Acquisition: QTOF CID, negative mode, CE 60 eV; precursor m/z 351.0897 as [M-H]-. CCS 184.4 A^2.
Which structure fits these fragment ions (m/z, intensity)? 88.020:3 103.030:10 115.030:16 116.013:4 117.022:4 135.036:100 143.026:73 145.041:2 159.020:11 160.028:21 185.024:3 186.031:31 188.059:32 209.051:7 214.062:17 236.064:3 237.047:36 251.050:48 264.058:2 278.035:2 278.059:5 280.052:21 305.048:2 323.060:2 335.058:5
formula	C18H13FN4O3
smiles	CCn1c(=O)[nH]c2cc(-c3nc(-c4ccc(F)cc4)no3)ccc2c1=O
